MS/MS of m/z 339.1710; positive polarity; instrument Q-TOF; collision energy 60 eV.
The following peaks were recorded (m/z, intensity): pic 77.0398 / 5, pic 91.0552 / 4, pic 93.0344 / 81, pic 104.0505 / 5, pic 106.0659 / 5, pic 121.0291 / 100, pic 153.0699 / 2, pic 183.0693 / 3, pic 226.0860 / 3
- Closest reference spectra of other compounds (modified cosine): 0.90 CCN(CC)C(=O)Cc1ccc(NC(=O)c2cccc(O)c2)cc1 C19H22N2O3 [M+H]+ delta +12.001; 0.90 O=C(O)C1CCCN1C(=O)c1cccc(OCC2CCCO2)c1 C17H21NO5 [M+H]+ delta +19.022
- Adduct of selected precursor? [M+H]+
- What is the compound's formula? C20H22N2O3
- Ion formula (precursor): C20H23N2O3+
- Write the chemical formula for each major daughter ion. 121.0291 C7H5O2+; 106.0659 C7H8N+; 104.0505 C7H6N+; 93.0344 C6H5O+; 77.0398 C6H5+
- Anything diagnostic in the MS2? 77.0398 = phenyl
- Output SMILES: C(=O)(Nc1cccc(C(N)=O)c1C)c1cccc(OC2CCCC2)c1
